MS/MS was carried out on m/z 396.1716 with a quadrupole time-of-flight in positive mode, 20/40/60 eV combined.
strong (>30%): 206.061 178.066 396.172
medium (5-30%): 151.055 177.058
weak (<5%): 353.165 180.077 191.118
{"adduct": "[M+H]+", "neutral_mass": "395.1634", "precursor_ion": "C25H22N3O2+", "fragments": "206.061 C14H8NO+; 178.066 C13H8N+; 177.058 C13H7N+; 151.055 C12H7+", "formula": "C25H21N3O2", "rdbe": "17", "groups": "amide, lactam, nitrile, benzene ring", "smiles": "Cc1cc(NC(=O)c2ccccc2-c2ccccc2C#N)ccc1N1CCCC1=O"}
